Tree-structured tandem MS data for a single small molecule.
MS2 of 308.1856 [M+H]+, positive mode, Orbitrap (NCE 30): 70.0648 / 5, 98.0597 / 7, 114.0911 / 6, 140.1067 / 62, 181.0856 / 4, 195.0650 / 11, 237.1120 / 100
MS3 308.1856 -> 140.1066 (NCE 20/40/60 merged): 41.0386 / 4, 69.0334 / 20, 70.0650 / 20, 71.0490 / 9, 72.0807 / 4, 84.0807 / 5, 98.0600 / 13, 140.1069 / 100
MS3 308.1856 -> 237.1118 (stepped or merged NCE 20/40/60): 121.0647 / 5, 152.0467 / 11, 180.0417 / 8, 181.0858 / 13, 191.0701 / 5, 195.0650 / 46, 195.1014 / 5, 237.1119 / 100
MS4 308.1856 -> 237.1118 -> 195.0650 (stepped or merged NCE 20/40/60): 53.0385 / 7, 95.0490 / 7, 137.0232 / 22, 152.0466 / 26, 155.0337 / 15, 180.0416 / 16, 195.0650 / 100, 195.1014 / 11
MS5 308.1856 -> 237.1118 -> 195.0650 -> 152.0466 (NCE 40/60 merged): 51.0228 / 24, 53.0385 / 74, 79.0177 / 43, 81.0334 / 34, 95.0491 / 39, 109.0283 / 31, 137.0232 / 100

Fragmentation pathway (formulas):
C17H26NO4+ -(C9H12O3)-> C8H14NO+
C17H26NO4+ -(C4H9N)-> C13H17O4+ -(C3H6)-> C10H11O4+ -(C2H3O)-> C8H8O3+
1. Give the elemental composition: C17H25NO4
2. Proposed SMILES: COc1cc(OC)c(C(=O)CCCN2CCCC2)c(OC)c1
3. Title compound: Buflomedil
